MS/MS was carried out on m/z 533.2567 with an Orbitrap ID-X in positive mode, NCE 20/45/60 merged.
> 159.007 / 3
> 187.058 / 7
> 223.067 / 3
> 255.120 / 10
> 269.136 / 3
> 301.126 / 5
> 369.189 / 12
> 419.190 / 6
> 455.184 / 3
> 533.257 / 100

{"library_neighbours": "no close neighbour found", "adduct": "[M+Na]+", "neutral_mass": "510.2676", "formula": "C23H42O12", "rdbe": "3", "smiles": "CCC(C)C(O)C(=O)OC(C(=O)OC(C(=O)OCC(O)C(O)C(O)C(O)CO)C(C)CC)C(C)C"}
